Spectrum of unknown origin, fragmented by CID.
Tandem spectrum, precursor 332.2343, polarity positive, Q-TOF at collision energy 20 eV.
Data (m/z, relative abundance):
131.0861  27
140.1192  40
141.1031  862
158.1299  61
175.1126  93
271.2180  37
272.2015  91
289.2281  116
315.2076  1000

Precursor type [M+H]+; M(neutral) = 332.2343 - 1.0073 = 331.2270 Da.
Accurate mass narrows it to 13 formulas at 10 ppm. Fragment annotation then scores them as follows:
C16H30FN3O3 -0.3 ppm, 95%
C17H34NO3P -1.8 ppm, 54%
C19H29N3O2 +3.2 ppm, 100%
C12H26FN9O +7.8 ppm, 93%
best_formula=C19H29N3O2 ppm_error=+3.2 rdbe=7
Fragments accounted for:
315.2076 C19H27N2O2+, loss of ammonia (H3N)
289.2281 C18H29N2O+, loss of isocyanic acid (CHNO)
272.2015 C18H26NO+, loss of CH4N2O
271.2180 C18H27N2+, loss of CH3NO2
175.1126 C12H15O+, loss of C7H15N3O
158.1299 C7H16N3O+, loss of C12H14O
141.1031 C7H13N2O+, loss of C12H17NO
140.1192 C7H14N3+, loss of C12H16O2
Fragment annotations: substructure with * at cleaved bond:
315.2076 *C(=O)NCC1CCCCN1C(=O)CCCCc1ccc(C)cc1
289.2281 *NCC1CCCCN1C(=O)CCCCc1ccc(C)cc1
272.2015 *CC1CCCCN1C(=O)CCCCc1ccc(C)cc1
175.1126 *C(=O)CCCCc1ccc(C)cc1
Answer: C19H29N3O2, Cc1ccc(CCCCC(=O)N2CCCCC2CNC(N)=O)cc1
The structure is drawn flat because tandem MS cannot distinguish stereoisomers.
